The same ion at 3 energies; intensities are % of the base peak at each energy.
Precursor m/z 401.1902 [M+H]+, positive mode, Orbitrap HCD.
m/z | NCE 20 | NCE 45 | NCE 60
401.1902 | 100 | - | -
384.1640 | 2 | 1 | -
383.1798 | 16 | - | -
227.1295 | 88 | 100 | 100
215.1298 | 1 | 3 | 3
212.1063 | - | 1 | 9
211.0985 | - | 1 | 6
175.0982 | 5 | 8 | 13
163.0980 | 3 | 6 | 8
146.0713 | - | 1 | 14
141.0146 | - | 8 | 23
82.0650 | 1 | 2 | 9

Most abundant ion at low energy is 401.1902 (C20H23F2N6O+); at high energy it is 227.1295 (C13H15N4+).
Q: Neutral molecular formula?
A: C20H22F2N6O
Q: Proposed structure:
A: CCc1c[nH]c2ncnc(N3CCC(N)(CNC(=O)c4ccc(F)cc4F)C3)c12
